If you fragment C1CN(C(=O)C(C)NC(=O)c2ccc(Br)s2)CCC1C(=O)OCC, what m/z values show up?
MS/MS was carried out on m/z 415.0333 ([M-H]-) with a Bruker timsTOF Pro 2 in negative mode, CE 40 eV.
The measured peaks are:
78.9190 34 Br-
80.9801 13 C4HS-
160.9064 100 C4H2BrS-
Collision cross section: 185.7
